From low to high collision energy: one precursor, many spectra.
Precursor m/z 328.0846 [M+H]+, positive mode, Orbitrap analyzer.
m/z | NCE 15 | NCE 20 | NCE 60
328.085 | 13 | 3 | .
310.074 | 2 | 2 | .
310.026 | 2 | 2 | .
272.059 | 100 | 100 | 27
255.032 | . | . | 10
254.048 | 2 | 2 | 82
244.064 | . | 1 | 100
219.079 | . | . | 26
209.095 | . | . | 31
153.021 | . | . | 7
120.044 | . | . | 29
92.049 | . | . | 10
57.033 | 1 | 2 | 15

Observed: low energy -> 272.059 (C14H11ClN3O+) base peak; high energy -> 244.064 (C13H11ClN3+) base peak.
fragments: 272.059 C14H11ClN3O+, 254.048 C14H9ClN3+, 244.064 C13H11ClN3+, 120.044 C7H6NO+, 57.033 C3H5O+
formula: C17H14ClN3O2
smiles: CCC(=O)Nc1ccccc1-c1nc2cc(Cl)ccc2[nH]c1=O
